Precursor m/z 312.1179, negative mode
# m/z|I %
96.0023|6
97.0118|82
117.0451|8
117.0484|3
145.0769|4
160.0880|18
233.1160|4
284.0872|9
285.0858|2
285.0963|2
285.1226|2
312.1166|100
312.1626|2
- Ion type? [M-H]-
- Which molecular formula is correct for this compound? C17H19N3OS
- Which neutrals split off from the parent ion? C2H4 (ethylene) to 284.0872
- Structure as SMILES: n1c(C(C)NC(=O)Cc2cccs2)n(CC)c2ccccc12
- Instrument: Bruker timsTOF Pro 2
- Collision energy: 20 eV
- CCS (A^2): 175.0
